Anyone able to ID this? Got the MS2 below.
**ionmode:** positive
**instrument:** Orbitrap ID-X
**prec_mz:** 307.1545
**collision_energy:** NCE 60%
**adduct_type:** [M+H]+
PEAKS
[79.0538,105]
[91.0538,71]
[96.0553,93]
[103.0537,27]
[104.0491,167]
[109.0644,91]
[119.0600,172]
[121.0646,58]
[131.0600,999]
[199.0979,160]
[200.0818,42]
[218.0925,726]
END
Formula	C18H18N4O
Smiles	Cc1ccc(-n2nc(C(=O)N(C)c3ccccc3)nc2C)cc1
